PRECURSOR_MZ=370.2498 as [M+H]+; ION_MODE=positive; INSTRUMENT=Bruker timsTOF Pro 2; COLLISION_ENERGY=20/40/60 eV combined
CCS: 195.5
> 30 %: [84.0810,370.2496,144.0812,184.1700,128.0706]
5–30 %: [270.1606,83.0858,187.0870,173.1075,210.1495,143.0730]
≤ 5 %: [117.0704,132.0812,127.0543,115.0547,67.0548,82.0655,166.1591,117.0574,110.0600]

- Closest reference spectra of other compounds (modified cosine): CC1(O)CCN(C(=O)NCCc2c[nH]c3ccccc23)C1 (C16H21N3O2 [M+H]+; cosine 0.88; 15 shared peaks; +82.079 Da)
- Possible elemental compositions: C22H31N3O2 (+2.4 ppm), C21H36ClNO2 (-2.5 ppm), C16H33F2N3O4 (-3.8 ppm), C15H28FN9O (+6.6 ppm), C18H27N9 (+9.7 ppm); 32 CHNOPSFCl formulas within 10 ppm
- Which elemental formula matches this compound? C22H31N3O2
- Annotate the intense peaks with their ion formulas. 184.1700 C11H22NO+; 144.0812 C10H10N+; 84.0810 C5H10N+
- Diagnostic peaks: 84.0810 = tetrahydropyridinium (piperidine type)
- In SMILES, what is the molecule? O=C(NCCc1c[nH]c2ccccc12)N1CCC(OCC2CCCC2)CC1
- Substance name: 4-(cyclopentylmethoxy)-N-[2-(1H-indol-3-yl)ethyl]piperidine-1-carboxamide
